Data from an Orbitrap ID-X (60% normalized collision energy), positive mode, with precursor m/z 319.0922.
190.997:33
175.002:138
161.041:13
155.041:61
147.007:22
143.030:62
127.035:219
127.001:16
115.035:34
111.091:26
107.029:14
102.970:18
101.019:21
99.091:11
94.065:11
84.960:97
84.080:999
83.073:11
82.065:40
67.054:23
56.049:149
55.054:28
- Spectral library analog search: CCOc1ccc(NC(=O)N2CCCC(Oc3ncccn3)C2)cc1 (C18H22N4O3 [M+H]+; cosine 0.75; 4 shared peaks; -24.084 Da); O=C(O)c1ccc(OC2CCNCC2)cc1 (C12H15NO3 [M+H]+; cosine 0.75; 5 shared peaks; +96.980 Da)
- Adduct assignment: [M+H]+
- Which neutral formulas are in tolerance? C13H16F2N2O3S (-0.1 ppm), C24H11F (+1.4 ppm), C15H20ClFO2S (-2.3 ppm), C15H17ClF2O3 (+4.7 ppm); 34 CHNOPSFCl formulas within 5 ppm
- Which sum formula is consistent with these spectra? C13H16F2N2O3S
- Determine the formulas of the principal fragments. 190.997 C7H5F2O2S+, 175.002 C7H5F2OS+, 127.035 C7H5F2+, 115.035 C6H5F2+, 84.080 C5H10N+, 82.065 C5H8N+, 56.049 C3H6N+
- Report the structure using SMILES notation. Cc1cc(F)c(S(=O)(=O)NC2CCCCNC2=O)cc1F
